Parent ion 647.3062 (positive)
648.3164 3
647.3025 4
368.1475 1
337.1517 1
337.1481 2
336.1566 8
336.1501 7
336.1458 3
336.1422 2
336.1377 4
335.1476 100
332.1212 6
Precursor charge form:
[2M+Na]+
What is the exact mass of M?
312.1586
Write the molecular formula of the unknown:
C17H20N4O2
What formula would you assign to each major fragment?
335.1476 C17H20N4NaO2+
Total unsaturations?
10
Instrument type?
Bruker timsTOF Pro 2
CE:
20 eV
Collision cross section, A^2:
246.5
